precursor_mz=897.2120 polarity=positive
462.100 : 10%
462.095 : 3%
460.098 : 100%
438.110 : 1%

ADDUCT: [2M+Na]+
FORMULA: C20H19N7OS2
FRAGMENTS: 460.098 C20H19N7NaOS2+
RDBE: 15
INSTRUMENT: Bruker timsTOF Pro 2
COLLISION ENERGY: 20 eV
